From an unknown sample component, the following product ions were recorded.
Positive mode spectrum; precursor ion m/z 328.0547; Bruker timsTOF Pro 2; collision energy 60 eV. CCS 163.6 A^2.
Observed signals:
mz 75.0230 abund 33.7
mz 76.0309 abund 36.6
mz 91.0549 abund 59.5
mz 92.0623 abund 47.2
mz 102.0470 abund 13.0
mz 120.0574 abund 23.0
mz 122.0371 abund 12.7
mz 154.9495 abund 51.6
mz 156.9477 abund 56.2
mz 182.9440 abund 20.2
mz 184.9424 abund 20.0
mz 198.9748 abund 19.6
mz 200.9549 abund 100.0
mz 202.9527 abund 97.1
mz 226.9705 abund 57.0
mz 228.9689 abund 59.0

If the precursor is [M+H]+, then M = 328.0547 - 1.0073 = 327.0474 Da.
The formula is C14H18BrNO3 (+1.3 ppm, RDBE 6).
With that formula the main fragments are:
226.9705 C9H8BrO2+, loss of C5H11NO
200.9549 C7H6BrO2+, loss of C7H13NO
198.9748 C8H8BrO+, loss of C6H11NO2
182.9440 C7H4BrO+, loss of C7H15NO2
154.9495 C6H4Br+, loss of C8H15NO3
120.0574 C8H8O+, loss of C6H11BrNO2
102.0470 C8H6+, loss of C6H13BrNO3
92.0623 C7H8+, loss of C7H11BrNO3
91.0549 C7H7+, loss of C7H12BrNO3; benzyl/tropylium
Parts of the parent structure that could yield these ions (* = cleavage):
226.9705 *Cc1cc2c(cc1Br)OCCO2
Structure: OC1CCN(Cc2cc3c(cc2Br)OCCO3)CC1 (C14H18BrNO3).
Other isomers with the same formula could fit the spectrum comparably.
